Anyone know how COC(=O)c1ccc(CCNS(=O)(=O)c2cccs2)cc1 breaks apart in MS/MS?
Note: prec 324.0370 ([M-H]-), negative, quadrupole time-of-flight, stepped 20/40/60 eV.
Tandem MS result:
    [90.047, 0.386] C7H6-
    [134.037, 0.713] C8H6O2-
    [149.061, 1.000] C9H9O2-
    [161.969, 0.029] C4H4NO2S2-
    [324.038, 0.173] C14H14NO4S2-
CCS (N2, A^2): 177.7
